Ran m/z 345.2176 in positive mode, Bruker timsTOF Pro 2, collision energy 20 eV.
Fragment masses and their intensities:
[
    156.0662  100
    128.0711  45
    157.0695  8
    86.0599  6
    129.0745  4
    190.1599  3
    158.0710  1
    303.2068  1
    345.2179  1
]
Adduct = [M+H]+
Precursor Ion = C20H29N2O3+
Formula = C20H28N2O3
Smiles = CC(=O)N1CCOCC1C(=O)NCC1(Cc2ccccc2)CCCC1
Name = 4-acetyl-N-[(1-benzylcyclopentyl)methyl]morpholine-3-carboxamide
